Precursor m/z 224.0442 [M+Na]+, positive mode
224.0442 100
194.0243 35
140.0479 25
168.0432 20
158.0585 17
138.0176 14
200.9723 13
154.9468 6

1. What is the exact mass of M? 201.0550
2. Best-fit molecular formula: C7H8FN3O3
3. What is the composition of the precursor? C7H8FN3NaO3+
4. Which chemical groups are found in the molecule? carboxylic acid
5. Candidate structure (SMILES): O=C(O)c1cn(C2COCC2F)nn1
6. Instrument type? Orbitrap ID-X
7. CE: NCE 15
